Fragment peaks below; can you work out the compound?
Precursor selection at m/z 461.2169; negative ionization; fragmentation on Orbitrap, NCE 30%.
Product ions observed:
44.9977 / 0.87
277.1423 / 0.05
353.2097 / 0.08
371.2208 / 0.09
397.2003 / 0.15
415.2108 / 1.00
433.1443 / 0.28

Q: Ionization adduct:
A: [M+HCOO]-
Q: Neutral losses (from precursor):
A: CH2O2 (formic acid from the adduct) to 415.2108
Q: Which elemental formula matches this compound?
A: C24H32O6
Q: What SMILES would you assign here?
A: CC12CCC(O)CC1CCC1C2C(O)C(=O)C2(C)C(c3ccc(=O)oc3)CCC12O
Q: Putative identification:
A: Arenobufagin
Q: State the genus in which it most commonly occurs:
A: Bufo
